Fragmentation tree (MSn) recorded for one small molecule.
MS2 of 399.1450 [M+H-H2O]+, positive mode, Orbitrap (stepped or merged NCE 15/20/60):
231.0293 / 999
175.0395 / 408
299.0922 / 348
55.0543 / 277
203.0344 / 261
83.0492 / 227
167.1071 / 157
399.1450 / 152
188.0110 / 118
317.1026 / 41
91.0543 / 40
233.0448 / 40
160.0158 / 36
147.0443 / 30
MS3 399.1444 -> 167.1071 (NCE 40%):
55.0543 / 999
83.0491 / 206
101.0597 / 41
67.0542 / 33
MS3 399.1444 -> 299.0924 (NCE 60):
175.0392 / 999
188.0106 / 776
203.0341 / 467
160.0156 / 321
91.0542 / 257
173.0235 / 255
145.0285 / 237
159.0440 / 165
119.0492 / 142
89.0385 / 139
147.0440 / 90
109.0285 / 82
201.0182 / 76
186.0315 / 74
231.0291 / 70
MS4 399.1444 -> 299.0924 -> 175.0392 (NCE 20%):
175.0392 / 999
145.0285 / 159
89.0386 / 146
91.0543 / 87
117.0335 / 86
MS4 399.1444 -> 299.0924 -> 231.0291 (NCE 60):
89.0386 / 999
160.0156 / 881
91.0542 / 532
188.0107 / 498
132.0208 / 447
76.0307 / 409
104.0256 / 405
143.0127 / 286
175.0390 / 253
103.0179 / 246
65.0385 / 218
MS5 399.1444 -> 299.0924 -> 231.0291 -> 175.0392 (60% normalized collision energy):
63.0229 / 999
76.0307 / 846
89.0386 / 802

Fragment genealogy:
C22H23O7+ -(C12H8O5)-> C10H15O2+
C22H23O7+ -(C5H8O2)-> C17H15O5+ -(C7H8O2)-> C10H7O3+
C22H23O7+ -(C5H8O2)-> C17H15O5+ -(C5H8)-> C12H7O5+ -(C2O2)-> C10H7O3+
Formula: C22H24O8
Smiles: CC(C)(O)C(COc1c2occc2c(OC)c2ccc(=O)oc12)OC(=O)C(C)=CC
